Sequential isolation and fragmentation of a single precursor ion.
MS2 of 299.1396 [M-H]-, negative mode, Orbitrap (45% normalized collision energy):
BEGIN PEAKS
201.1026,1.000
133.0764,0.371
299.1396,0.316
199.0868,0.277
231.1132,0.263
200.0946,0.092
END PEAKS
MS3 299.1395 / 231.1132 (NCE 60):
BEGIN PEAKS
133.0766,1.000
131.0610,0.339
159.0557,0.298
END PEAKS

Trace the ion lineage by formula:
C17H19N2O3-, minus C4H4O gives C13H15N2O2-
- Give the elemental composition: C17H20N2O3
- Write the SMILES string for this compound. C1CC1C(=O)Nc1ccc2c(c1)N(C(=O)C1CCCO1)CC2
